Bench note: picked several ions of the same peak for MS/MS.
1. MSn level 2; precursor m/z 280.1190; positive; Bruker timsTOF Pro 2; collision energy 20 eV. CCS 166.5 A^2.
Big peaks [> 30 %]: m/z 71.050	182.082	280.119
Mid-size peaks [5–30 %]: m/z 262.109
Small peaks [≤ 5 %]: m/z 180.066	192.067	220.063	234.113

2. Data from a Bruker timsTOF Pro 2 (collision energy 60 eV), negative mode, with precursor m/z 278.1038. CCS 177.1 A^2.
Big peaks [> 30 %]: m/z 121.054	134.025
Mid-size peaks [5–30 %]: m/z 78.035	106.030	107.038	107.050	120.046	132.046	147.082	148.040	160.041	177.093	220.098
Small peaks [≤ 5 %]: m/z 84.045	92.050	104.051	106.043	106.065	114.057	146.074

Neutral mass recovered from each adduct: 279.1117 from 280.1190 as [M+H]+, 279.1111 from 278.1038 as [M-H]-.
FORMULA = C14H17NO5
FRAGMENTS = from the [M-H]- precursor, 148.040 C8H6NO2-, 134.025 C7H4NO2-, 132.046 C8H6NO-, 121.054 C7H7NO-, 107.050 C7H7O-
SMILES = c1cc(NC(=O)C2CCCO2)c(C)cc1OCC(=O)O
